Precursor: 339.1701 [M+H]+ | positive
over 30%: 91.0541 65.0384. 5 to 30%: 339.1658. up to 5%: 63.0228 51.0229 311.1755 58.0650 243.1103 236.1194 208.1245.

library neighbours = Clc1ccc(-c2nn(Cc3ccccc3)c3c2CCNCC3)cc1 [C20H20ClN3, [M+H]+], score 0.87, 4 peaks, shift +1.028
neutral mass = 338.1630
formula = C20H22N2O3
precursor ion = C20H23N2O3+
fragments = 311.1755 C19H23N2O2+; 91.0541 C7H7+; 65.0384 C5H5+; 63.0228 C5H3+; 51.0229 C4H3+
neutral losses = CO (carbon monoxide) to 311.1755
smiles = CCOc1ccc(N2C(=O)CC(N(C)Cc3ccccc3)C2=O)cc1
instrument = Orbitrap ID-X, MSn scans merged into one pseudo-MS2
collision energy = NCE 20/30/40/45/60 merged
